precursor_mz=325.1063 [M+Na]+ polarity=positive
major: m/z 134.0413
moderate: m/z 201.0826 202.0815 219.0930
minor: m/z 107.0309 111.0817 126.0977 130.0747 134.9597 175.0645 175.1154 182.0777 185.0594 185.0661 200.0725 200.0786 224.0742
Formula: C15H15FN4O2
Fragments: 219.0930 C12H12FN2O+, 201.0826 C12H10FN2+, 134.0413 C8H5FN+
Groups: alcohol; tertiary amine; nitrile; benzene ring; pyrrolidine; aryl fluoride
Smiles: Cc1noc(C2CC(O)CN2Cc2ccc(F)cc2C#N)n1
Instrument: Bruker timsTOF Pro 2
Collision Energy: 40 eV
Ccs: 175.1
